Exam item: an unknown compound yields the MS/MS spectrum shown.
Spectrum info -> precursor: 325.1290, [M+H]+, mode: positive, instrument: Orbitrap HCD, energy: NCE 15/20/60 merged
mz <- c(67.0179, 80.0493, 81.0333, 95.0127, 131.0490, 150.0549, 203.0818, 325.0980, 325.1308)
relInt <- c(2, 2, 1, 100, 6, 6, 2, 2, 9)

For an [M+H]+ ion, the uncharged species has mass 325.1290 - 1.0073 = 324.1217 Da.
5 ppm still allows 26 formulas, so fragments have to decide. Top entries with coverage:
C12H17ClN8O +1.0 ppm, 100%
C11H17N8O2P +1.6 ppm, 100%
C17H16N4O3 -1.6 ppm, 100%
C10H13FN10O2 +3.2 ppm, 100%
Tied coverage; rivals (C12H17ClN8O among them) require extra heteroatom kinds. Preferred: C17H16N4O3, -1.6 ppm, RDBE 12.
Here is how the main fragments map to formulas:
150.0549 C8H8NO2+, loss of C9H9N3O
95.0127 C5H3O2+, loss of C12H14N4O
Interpreted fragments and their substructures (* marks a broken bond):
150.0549 *C1CN(C(=O)c2ccoc2)C1
95.0127 *C(=O)c1ccoc1
Result: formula C17H16N4O3, SMILES O=C(c1ccoc1)N1CC(n2cc(COc3ccccc3)nn2)C1
